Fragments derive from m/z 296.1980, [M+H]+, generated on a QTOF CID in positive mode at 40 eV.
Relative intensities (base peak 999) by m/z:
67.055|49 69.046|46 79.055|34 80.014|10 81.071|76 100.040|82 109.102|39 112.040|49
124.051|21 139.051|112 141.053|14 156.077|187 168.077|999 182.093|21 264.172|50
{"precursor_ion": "C15H26N3O3+", "formula": "C15H25N3O3", "rdbe": "5", "smiles": "O(C)c1cc(OC)nc(NCCC2CCC(OC)CC2)n1"}
